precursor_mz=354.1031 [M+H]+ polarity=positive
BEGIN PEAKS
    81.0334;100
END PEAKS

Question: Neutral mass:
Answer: 353.0946
Question: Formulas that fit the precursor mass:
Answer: C17H15N5O2S (+3.3 ppm), C20H17FNO2P (-6.4 ppm), C15H25Cl2NO2S (-7.0 ppm), C19H16ClN3O2 (+7.7 ppm); 95 CHNOPSFCl formulas within 10 ppm
Question: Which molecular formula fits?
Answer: C17H15N5O2S
Question: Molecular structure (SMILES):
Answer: Cc1ccc(-c2nc(CSc3nncn3Cc3ccco3)no2)cc1
Question: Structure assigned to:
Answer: 3-[({4-[(furan-2-yl)methyl]-4H-1,2,4-triazol-3-yl}sulfanyl)methyl]-5-(4-methylphenyl)-1,2,4-oxadiazole
Question: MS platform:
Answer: Bruker timsTOF Pro 2
Question: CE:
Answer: 40 eV
Question: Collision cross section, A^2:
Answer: 183.7
